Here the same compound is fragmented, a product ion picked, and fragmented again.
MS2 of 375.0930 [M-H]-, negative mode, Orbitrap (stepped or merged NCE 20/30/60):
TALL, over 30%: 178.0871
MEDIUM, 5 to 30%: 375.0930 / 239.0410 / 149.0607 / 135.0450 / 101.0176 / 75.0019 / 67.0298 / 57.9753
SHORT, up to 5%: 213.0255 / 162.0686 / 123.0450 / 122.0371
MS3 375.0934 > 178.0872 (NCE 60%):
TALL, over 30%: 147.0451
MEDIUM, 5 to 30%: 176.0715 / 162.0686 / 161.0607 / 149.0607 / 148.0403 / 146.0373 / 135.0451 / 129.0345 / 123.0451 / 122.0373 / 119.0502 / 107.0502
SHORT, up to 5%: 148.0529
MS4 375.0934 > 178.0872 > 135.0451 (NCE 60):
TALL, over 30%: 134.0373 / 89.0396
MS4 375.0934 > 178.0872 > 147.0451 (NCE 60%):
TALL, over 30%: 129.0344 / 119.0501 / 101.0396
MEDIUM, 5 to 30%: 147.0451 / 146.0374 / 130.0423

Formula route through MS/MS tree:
C19H20ClN2O2S- -(C9H8ClNS)-> C10H12NO2- -(C2H5N)-> C8H7O2-
C19H20ClN2O2S- -(C9H8ClNS)-> C10H12NO2- -(CH5N)-> C9H7O2-
{"formula": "C19H21ClN2O2S", "class": "Organoheterocyclic compounds > Benzazepines", "smiles": "Oc1cc2c(cc1O)CN(C(=S)NCCc1ccc(Cl)cc1)CCC2", "name": "TO0A0464"}
